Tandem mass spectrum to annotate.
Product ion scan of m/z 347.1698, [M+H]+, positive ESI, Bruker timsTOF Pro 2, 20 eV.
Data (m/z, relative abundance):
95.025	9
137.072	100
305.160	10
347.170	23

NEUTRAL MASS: 346.1617
PRECURSOR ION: C15H22F3N4O2+
FRAGMENTS: 305.160 C13H20F3N4O+
NEUTRAL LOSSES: C2H2O (ketene) to 305.160
FORMULA: C15H21F3N4O2
RDBE: 6
GROUPS: amide, piperidine, pyrazole, trifluoromethyl
SMILES: CC(=O)N1CC(NC(=O)c2cnn(C(C)C)c2)CCC1C(F)(F)F
